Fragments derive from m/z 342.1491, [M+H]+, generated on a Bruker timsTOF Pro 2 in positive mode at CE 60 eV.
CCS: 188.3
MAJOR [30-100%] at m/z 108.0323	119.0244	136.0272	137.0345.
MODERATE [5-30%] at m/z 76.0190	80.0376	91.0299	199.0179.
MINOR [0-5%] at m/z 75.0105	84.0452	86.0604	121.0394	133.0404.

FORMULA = C15H23N3O4S
SMILES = CC(C)C1CN(C(=O)Nc2ccc(S(C)(=O)=O)nc2)CCCO1
